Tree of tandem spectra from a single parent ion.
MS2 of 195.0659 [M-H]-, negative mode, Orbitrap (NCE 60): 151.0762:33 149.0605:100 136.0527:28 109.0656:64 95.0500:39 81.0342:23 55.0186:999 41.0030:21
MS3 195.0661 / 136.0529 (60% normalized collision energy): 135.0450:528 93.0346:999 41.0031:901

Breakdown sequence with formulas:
C10H11O4-, minus C2H3O2 gives C8H8O2-
- Identify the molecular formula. C10H12O4
- Class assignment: Benzenoids > Benzene and substituted derivatives > Benzoic acids and derivatives
- Compound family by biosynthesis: Shikimates and Phenylpropanoids > Phenolic acids (C6-C1) > Simple phenolic acids
- Propose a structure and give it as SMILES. Cc1c(C)c(C(=O)O)c(O)c(C)c1O
- Common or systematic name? 2,4-dihydroxy-3,5,6-trimethylbenzoic acid
